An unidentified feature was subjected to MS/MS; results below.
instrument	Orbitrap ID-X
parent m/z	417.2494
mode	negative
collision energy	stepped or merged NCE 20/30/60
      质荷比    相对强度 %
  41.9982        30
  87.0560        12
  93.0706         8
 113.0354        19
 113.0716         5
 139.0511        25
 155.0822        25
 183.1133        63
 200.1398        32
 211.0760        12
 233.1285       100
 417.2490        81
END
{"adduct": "[M-H]-", "neutral_mass": "418.2580", "precursor_ion": "C22H33N4O4-", "fragments": "233.1285 C13H17N2O2-, 200.1398 C9H18N3O2-, 183.1133 C9H15N2O2-", "diagnostic_ions": "41.9982 = cyanate", "formula": "C22H34N4O4", "rdbe": "8", "class": "Amino acids, peptides, and analogues", "groups": "amide; pyrrolidine", "smiles": "CC=CC=CC=CC(=O)N(C)C(C(=O)NC(C)C(=O)N1CCCC1C(N)=O)C(C)C"}
